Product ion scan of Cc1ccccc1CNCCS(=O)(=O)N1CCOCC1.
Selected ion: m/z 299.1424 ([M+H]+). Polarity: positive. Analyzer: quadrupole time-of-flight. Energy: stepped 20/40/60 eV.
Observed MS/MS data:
Major, >30%: 105.071
Moderate, 5-30%: 77.039	79.054	88.076	103.055	299.143
Ion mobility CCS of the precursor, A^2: 171.1
